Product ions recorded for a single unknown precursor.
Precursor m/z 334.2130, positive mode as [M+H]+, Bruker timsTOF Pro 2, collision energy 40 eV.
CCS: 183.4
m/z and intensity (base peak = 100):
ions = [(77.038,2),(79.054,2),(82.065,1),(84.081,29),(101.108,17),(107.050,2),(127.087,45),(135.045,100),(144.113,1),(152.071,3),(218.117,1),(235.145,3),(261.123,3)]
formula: C18H27N3O3
name: N-tert-butyl-4-(2-hydroxy-3-methylbenzamido)piperidine-1-carboxamide
smiles: Cc1cccc(C(=O)NC2CCN(C(=O)NC(C)(C)C)CC2)c1O
